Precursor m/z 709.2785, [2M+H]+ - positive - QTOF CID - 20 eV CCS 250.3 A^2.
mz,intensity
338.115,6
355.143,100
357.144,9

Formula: C15H22N4O4S. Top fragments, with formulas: 355.143 C15H23N4O4S+. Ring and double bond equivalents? 7.
